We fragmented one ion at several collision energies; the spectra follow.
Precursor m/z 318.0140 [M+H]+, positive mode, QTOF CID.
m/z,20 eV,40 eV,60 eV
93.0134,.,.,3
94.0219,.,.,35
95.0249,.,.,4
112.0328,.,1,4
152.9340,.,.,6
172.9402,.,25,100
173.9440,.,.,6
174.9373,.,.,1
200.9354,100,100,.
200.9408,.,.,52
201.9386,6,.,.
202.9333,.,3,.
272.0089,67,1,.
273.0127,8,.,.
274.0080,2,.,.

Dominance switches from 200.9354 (C7H3BrFO+) to 172.9402 (C6H3BrF+) across the collision energy range.
Fragments	272.0089 C11H12BrFNO+, 200.9354 C7H3BrFO+, 172.9402 C6H3BrF+, 94.0219 C6H3F+
Formula	C12H13BrFNO3
Smiles	CC(C)C(NC(=O)c1cc(F)ccc1Br)C(=O)O
Name	(2R)-2-[(2-bromo-5-fluorophenyl)formamido]-3-methylbutanoic acid
